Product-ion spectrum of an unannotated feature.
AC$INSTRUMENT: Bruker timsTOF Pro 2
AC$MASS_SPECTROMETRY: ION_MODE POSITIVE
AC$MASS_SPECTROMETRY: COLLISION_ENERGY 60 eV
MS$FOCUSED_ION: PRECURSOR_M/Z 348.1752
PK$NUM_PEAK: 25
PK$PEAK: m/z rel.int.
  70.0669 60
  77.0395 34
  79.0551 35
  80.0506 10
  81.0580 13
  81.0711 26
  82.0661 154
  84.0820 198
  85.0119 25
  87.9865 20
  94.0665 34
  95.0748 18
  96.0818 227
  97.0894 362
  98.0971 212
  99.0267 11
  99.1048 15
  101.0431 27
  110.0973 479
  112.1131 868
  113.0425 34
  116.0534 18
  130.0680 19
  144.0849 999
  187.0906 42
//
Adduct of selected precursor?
[M+H]+
Monoisotopic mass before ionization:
347.1667
Proposed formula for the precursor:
C18H26N3O2S+
Fragment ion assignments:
144.0849 C7H14NS+, 112.1131 C7H14N+, 110.0973 C7H12N+, 97.0894 C6H11N+, 96.0818 C6H10N+
What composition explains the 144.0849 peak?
C7H14NS+
Which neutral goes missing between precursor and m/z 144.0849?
C11H12N2O2
Informative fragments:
84.0820 = tetrahydropyridinium (piperidine type)
Molecular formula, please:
C18H25N3O2S
Q: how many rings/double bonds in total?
8
Which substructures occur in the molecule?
tertiary amine, thioether, benzene ring, piperidine
Can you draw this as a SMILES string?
c1(OCc2nnc(SCC3CCCN(C)C3)o2)cc(C)ccc1C
